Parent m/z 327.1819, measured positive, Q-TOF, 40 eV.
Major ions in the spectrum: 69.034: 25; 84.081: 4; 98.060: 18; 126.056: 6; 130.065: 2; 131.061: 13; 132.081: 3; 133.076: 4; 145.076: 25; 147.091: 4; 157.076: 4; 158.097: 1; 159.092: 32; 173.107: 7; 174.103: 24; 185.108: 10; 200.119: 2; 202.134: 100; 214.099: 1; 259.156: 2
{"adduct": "[M+H]+", "precursor_ion": "C18H23N4O2+", "fragments": "202.134 C12H16N3+; 185.108 C12H13N2+; 174.103 C10H12N3+; 159.092 C10H11N2+; 145.076 C9H9N2+; 131.061 C8H7N2+; 98.060 C5H8NO+; 69.034 C4H5O+", "formula": "C18H22N4O2", "rdbe": "10", "groups": "amide; aniline nitrogen; nitrile; benzene ring", "smiles": "N#Cc1ccccc1N1CCCN(C(=O)CNC(=O)C2CC2)CC1"}
